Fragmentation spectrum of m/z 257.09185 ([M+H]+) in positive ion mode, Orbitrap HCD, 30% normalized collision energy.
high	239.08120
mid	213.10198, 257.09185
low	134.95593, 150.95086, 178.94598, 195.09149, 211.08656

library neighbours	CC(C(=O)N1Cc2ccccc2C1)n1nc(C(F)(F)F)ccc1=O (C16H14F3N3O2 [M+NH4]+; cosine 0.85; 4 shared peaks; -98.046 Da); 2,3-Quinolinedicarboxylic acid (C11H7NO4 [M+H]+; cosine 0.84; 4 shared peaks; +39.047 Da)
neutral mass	256.0848
formula	C14H12N2O3
fragments	239.08120 C14H11N2O2+; 213.10198 C13H13N2O+
smiles	Cc1cccc(C(=O)O)c1NC(=O)c1ccncc1
